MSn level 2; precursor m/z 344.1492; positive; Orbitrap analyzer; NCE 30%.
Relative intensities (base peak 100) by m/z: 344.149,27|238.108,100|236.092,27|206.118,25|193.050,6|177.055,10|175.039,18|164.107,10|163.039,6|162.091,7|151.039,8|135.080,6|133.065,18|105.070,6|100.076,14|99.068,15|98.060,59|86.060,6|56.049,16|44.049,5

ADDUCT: [M+H]+
FORMULA: C19H21NO5
SMILES: OC(COc1ccc(C(=O)O)cc1)CN1CCOc2ccccc2C1
